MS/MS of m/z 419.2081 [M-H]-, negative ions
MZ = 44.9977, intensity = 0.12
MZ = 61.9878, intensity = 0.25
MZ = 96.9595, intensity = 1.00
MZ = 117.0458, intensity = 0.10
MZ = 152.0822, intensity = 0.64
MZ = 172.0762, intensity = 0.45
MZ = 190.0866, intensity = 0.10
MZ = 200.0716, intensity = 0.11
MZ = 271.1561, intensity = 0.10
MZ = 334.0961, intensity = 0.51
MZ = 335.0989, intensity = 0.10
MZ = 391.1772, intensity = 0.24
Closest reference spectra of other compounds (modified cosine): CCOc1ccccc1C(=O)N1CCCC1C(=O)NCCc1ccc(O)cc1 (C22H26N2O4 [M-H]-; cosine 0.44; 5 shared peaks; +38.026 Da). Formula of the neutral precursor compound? C24H28N4O3. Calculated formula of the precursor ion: C24H27N4O3-. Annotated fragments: 391.1772 C22H23N4O3-, 271.1561 C15H19N4O-, 200.0716 C12H10NO2-, 190.0866 C11H12NO2-, 172.0762 C11H10NO-, 117.0458 C7H5N2-. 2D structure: CCOc1ccccc1C(=O)N1CCCC1C(=O)NCc1nc2ccccc2n1CC. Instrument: Orbitrap ID-X. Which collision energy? NCE 30%.
